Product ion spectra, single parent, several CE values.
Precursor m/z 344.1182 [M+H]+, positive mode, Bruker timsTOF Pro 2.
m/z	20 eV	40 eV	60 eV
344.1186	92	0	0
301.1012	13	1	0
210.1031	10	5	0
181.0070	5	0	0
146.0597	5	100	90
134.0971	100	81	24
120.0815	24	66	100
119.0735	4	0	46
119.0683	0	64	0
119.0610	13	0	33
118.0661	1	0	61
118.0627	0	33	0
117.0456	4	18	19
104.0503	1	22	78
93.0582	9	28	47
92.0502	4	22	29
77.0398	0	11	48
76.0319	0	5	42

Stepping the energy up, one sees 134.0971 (C9H12N+) lose its lead to 120.0815 (C8H10N+).
1. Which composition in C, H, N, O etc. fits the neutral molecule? C16H17N5O2S
2. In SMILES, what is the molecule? CC(C)N(c1ccccc1)S(=O)(=O)c1cccc(-n2cnnn2)c1
